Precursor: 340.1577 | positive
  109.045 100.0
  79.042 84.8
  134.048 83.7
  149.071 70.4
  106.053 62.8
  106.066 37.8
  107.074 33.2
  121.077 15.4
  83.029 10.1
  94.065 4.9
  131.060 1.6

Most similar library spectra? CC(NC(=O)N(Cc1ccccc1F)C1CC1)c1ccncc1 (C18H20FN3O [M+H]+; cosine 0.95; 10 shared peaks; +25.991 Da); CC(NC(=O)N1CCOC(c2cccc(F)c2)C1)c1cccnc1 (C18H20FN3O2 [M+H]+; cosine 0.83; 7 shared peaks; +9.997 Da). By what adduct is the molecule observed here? [M+H]+. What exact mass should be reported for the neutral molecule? 339.1495. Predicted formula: C18H18FN5O. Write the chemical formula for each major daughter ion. 149.071 C8H9N2O+; 109.045 C7H6F+; 106.066 C7H8N+. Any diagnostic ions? 109.045 = fluorobenzyl. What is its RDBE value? 12. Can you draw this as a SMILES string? CC(NC(=O)Nc1ccnn1Cc1ccccc1F)c1ccncc1. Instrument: Bruker timsTOF Pro 2. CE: 60 eV. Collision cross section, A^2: 180.3.
